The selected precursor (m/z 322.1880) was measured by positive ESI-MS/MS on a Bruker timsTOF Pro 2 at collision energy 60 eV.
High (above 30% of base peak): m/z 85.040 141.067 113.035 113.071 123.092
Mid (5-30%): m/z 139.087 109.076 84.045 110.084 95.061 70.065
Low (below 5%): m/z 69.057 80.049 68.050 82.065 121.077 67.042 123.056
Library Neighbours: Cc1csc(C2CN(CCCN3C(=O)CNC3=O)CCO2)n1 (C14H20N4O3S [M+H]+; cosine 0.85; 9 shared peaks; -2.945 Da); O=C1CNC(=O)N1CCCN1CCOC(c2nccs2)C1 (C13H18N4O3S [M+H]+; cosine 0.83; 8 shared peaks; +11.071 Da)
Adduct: [M+H]+
Neutral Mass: 321.1801
Formula: C15H23N5O3
Fragments: 141.067 C6H9N2O2+, 123.092 C7H11N2+, 113.071 C5H9N2O+, 113.035 C4H5N2O2+, 85.040 C3H5N2O+
Smiles: Cc1n[nH]c(C)c1C1COCCN1CCCN1C(=O)CNC1=O
